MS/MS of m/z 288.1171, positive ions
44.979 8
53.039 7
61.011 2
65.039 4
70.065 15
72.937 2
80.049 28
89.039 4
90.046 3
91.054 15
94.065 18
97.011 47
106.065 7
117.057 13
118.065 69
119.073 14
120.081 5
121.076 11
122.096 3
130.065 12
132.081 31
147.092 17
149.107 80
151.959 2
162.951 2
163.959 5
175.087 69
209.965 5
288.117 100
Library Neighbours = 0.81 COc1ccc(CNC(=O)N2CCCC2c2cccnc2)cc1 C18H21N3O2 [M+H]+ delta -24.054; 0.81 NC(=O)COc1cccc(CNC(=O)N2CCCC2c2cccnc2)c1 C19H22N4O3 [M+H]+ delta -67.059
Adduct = [M+H]+
Candidate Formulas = C9H16F3N3O4 (+1.9 ppm), C12H18FN3O2S (-1.9 ppm), C15H17N3OS (+2.1 ppm), C10H12F3N7 (-2.8 ppm); 14 CHNOPSFCl formulas within 5 ppm
Formula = C15H17N3OS
Precursor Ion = C15H18N3OS+
Fragments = 175.087 C10H11N2O+, 149.107 C9H13N2+, 132.081 C9H10N+, 118.065 C8H8N+, 97.011 C5H5S+
Smiles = O=C(NCc1ccsc1)N1CCCC1c1cccnc1
Instrument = Orbitrap ID-X, MSn scans merged into one pseudo-MS2
Collision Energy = NCE 20/30/40/60 merged
